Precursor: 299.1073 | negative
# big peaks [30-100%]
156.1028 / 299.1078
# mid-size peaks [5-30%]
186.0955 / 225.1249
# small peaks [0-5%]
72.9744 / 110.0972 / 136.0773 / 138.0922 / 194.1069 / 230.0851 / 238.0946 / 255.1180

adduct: [M-H]-
candidate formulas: C13H20N2O4S (+0.7 ppm), C16H19F3S (-4.6 ppm), C13H23ClF2OS (+6.5 ppm), C9H20N2O9 (-7.7 ppm), C10H22Cl2N4O2 (+8.6 ppm); 45 CHNOPSFCl formulas within 10 ppm
formula: C13H20N2O4S
fragments: 230.0851 C10H16NO3S-; 225.1249 C11H17N2O3-; 156.1028 C8H14NO2-; 138.0922 C8H12NO-; 110.0972 C7H12N-
smiles: O=C(O)CCC1CCCCN1C(=O)CN1CSCC1=O
instrument: Bruker timsTOF Pro 2
collision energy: 20/40/60 eV combined
ccs: 181.5
